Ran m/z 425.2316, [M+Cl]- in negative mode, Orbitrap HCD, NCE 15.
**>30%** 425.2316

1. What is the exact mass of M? 390.2631
2. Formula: C21H34N4O3
3. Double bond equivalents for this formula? 7
